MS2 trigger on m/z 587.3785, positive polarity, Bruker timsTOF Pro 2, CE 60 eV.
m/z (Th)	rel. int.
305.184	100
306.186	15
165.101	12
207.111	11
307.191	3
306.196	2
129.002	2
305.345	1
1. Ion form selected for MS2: [2M+Na]+
2. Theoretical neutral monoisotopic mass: 282.1943
3. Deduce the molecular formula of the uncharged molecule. C15H26N2O3
4. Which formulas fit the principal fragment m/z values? 305.184 C15H26N2NaO3+; 207.111 C9H16N2NaO2+; 165.101 C9H13N2O+
5. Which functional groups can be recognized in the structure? amide, alcohol, pyrrolidine
6. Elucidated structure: CCC(=O)N1CCC(NC(=O)CC2(O)CCCCC2)C1
